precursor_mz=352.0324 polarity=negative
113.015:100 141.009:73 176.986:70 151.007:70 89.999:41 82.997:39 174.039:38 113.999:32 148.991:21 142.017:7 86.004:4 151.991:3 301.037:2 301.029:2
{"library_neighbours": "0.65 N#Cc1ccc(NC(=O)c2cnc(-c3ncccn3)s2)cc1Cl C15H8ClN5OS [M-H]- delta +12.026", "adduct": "[M-H]-", "candidate_formulas": "C11H3F4N9O (0.0 ppm), C21H5F2N3O (-1.1 ppm), C18H12ClN3OS (+2.0 ppm), C9H8F4N7O2P (-4.7 ppm), C10H13FN3O8P (-7.8 ppm); 125 CHNOPSFCl formulas within 10 ppm", "formula": "C18H12ClN3OS", "fragments": "176.986 C8H2ClN2O-; 151.007 C7H4ClN2-; 141.009 C8HN2O-; 113.015 C7HN2-; 82.997 C4H3S-", "groups": "amide, nitrile, benzene ring, pyridine, thiophene, aryl chloride", "smiles": "Cc1nc(-c2cccs2)ccc1C(=O)Nc1ccc(Cl)c(C#N)c1", "instrument": "Bruker timsTOF Pro 2", "collision_energy": "60 eV", "ccs": "185.7"}
